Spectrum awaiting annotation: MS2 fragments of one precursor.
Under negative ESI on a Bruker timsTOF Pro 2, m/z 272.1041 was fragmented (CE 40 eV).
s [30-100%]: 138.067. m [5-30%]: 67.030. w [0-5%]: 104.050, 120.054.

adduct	[M-H]-
neutral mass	273.1113
fragments	138.067 C6H8N3O-, 67.030 C3H3N2-
formula	C14H15N3O3
smiles	CC(C(=O)NCc1ccc(C(=O)O)cc1)n1cccn1
name	4-{[2-(1H-pyrazol-1-yl)propanamido]methyl}benzoic acid
